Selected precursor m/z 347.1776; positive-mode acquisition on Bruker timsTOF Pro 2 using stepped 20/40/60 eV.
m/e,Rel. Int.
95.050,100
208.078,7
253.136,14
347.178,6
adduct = [M+H]+
neutral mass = 346.1693
formula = C19H23FN2O3
precursor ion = C19H24FN2O3+
smiles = Cc1ccc(CN(CCN(C)C)C(=O)C2Cc3cc(F)ccc3O2)o1
